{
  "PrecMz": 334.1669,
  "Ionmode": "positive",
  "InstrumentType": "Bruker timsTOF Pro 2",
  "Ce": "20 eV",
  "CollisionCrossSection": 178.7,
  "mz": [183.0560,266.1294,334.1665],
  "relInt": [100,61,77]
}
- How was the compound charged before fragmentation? [M+H]+
- What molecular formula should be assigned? C19H19N5O
- formula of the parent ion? C19H20N5O+
- Fragment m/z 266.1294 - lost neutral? C3H4N2
- Known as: 2-{3-[3-(1H-imidazol-1-yl)piperidine-1-carbonyl]-1H-indol-1-yl}acetonitrile
- Any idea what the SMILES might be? N#CCn1cc(C(=O)N2CCCC(n3ccnc3)C2)c2ccccc21
